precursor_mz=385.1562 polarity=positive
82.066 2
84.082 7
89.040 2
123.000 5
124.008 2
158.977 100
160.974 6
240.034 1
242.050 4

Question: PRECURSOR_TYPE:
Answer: [M+H]+
Question: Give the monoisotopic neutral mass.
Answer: 384.1484
Question: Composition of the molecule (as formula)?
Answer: C18H26Cl2N4O
Question: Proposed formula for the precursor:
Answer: C18H27Cl2N4O+
Question: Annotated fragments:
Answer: 242.050 C12H14Cl2N+, 158.977 C7H5Cl2+, 123.000 C7H4Cl+, 84.082 C5H10N+
Question: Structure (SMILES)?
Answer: NC1CCCN(C(=O)NC2CCN(Cc3cc(Cl)cc(Cl)c3)CC2)C1
Question: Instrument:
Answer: Bruker timsTOF Pro 2
Question: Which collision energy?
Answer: 60 eV
Question: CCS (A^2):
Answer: 189.5
